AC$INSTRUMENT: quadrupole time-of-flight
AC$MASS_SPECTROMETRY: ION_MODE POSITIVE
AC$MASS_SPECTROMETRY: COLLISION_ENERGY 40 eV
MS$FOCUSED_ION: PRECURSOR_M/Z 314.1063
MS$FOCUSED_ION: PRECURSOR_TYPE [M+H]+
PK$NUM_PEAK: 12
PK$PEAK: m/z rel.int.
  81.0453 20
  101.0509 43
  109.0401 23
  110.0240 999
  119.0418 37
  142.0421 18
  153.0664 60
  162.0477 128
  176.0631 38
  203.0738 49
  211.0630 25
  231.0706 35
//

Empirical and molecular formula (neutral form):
C12H13F2N5O3
Assigned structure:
Cc1cc(C(=O)N2CCn3c(nn(CC(F)F)c3=O)C2)no1
